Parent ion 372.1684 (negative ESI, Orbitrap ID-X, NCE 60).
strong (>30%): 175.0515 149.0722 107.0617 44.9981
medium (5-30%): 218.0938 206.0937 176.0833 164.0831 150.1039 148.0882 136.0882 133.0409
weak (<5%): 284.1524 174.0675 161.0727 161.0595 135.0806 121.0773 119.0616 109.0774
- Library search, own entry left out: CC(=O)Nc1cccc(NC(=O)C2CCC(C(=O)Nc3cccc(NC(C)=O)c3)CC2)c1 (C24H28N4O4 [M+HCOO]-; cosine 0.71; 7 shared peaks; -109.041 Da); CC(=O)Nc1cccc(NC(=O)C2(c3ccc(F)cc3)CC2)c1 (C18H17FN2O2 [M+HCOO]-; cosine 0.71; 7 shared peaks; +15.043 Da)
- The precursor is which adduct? [M+HCOO]-
- Neutral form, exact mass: 327.1695
- MolecularFormula: C17H21N5O2
- Assign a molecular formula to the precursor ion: C18H22N5O4-
- Fragment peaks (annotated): 175.0515 C9H7N2O2-; 149.0722 C8H9N2O-; 107.0617 C6H7N2-
- Which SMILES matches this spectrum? CC(=O)Nc1cccc(NC(=O)CN2Cc3cn[nH]c3C(C)C2)c1
